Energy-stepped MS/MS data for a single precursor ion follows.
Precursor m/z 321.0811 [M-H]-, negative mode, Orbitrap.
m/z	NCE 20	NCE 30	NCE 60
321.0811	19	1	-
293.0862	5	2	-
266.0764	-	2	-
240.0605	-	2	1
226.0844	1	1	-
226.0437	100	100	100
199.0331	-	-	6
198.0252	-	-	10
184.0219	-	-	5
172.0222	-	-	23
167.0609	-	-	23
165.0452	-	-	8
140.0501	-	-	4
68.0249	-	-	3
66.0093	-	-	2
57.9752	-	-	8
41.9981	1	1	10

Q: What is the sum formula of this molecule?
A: C17H14N4OS
Q: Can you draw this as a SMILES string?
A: Cc1ocnc1CNc1ncnc2sc(-c3ccccc3)cc12
